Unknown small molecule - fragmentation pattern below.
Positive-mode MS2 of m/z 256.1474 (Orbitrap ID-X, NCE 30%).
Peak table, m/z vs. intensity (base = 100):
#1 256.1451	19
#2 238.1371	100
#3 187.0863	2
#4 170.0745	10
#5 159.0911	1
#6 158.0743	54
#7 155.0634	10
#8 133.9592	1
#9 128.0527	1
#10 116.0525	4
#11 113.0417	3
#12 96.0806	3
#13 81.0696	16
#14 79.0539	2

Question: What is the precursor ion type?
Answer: [M+H]+
Question: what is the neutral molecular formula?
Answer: C12H21N3OS
Question: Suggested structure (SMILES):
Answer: CC(C)(C)c1nsc(NCC2(O)CCCC2)n1
